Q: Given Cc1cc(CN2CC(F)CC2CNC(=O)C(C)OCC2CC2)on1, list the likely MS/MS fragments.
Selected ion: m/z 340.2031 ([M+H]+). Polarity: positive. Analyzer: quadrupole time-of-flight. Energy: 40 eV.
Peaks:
• 68.0498 / 39 (C4H6N+)
• 80.0498 / 52 (C5H6N+)
• 82.0657 / 278 (C5H8N+)
• 94.0656 / 1000 (C6H8N+)
• 96.0448 / 608 (C5H6NO+)
• 102.0718 / 246 (C5H9FN+)
• 108.0810 / 44 (C7H10N+)
• 111.0924 / 89 (C6H11N2+)
• 114.0718 / 958 (C6H9FN+)
• 128.0878 / 74 (C7H11FN+)
• 131.0981 / 180 (C6H12FN2+)
• 169.1142 / 50 (C9H14FN2+)
• 171.0924 / 42 (C8H12FN2O+)
• 174.0927 / 87 (C8H13FNO2+)
• 177.1026 / 164 (C10H13N2O+)
• 183.0938 / 39 (C9H12FN2O+)
• 183.1131 / 176 (C9H15N2O2+)
• 197.1088 / 867 (C10H14FN2O+)
• 203.1194 / 872 (C9H16FN2O2+)
• 286.1564 / 99 (C13H21FN3O3+)
